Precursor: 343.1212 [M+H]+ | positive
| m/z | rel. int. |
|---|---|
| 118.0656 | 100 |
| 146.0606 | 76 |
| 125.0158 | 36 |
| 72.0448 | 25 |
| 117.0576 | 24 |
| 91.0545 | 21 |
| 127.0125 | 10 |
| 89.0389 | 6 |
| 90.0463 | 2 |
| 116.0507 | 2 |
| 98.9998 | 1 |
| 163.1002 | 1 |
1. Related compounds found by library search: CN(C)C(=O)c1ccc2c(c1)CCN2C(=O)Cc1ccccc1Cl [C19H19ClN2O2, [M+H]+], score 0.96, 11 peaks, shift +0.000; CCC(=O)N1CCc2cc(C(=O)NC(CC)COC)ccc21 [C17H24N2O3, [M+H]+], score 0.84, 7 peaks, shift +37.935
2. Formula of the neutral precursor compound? C19H19ClN2O2
3. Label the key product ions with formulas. 146.0606 C9H8NO+; 125.0158 C7H6Cl+; 118.0656 C8H8N+
4. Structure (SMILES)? CN(C)C(=O)c1ccc2c(c1)CCN2C(=O)Cc1ccc(Cl)cc1
5. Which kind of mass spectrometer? Bruker timsTOF Pro 2
6. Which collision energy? 60 eV
7. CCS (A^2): 189.8
